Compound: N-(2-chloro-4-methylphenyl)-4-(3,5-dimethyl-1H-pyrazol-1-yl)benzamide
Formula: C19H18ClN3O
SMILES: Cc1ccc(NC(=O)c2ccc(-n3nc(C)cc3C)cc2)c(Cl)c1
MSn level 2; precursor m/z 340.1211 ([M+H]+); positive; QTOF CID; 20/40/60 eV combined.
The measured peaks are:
77.0386 9
103.0545 5
104.0497 3
113.0155 9
117.0576 12
130.0656 17
140.0268 29
156.0695 3
158.0605 4
171.0923 9
172.1001 20
173.1075 20
199.0871 19
340.1218 100
CCS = 191.3
